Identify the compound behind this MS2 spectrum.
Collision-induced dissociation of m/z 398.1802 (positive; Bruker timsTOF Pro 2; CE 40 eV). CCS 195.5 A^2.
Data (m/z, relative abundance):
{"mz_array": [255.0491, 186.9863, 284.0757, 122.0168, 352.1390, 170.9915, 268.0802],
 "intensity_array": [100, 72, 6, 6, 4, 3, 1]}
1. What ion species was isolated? [M+H]+
2. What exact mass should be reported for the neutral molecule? 397.1723
3. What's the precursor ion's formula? C20H29FNO4S+
4. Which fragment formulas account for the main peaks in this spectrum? 284.0757 C13H15FNO3S+; 255.0491 C12H12FO3S+; 186.9863 C7H4FO3S+
5. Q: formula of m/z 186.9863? C7H4FO3S+
6. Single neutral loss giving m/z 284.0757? C7H14O
7. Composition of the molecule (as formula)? C20H28FNO4S
8. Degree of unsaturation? 7
9. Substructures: amide; sulfone; benzene ring; piperidine; aryl fluoride
10. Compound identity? 1-[5-(cyclopentanesulfonyl)-2-fluorobenzoyl]-3-(ethoxymethyl)piperidine
11. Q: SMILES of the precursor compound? CCOCC1CCCN(C(=O)c2cc(S(=O)(=O)C3CCCC3)ccc2F)C1
